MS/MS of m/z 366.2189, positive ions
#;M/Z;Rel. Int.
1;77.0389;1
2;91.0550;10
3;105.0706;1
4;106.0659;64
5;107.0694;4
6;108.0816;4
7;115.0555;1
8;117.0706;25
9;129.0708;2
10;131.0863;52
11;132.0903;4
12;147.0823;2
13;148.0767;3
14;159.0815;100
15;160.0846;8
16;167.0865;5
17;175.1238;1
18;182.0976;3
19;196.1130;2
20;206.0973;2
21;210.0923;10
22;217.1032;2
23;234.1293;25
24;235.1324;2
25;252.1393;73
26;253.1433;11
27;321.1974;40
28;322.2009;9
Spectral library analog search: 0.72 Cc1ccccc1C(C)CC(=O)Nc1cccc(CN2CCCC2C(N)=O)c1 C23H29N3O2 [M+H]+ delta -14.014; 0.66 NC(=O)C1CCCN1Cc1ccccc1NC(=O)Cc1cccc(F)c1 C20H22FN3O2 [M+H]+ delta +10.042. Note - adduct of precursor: [M+H]+. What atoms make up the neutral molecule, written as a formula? C22H27N3O2. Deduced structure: NC(=O)C1CCCN1Cc1cccc(NC(=O)CCCc2ccccc2)c1. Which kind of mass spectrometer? Bruker timsTOF Pro 2. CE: 40 eV. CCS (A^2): 184.9.
